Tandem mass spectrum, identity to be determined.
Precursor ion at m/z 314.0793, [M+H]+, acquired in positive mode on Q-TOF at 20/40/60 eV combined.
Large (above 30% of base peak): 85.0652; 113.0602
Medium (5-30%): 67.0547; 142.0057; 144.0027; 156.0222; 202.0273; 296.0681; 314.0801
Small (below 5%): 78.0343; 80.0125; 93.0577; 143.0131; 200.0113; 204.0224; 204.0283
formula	C14H16ClNO5
name	2-[2-chloro-4-(oxane-4-amido)phenoxy]acetic acid
smiles	O=C(O)COc1ccc(NC(=O)C2CCOCC2)cc1Cl
